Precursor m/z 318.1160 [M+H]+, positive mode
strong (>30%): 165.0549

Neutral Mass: 317.1086
Formula: C17H19NO3S
Smiles: COc1ccc(C(=O)NCC2(c3ccsc3)CC2)c(OC)c1
Instrument: Orbitrap ID-X
Collision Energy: NCE 30
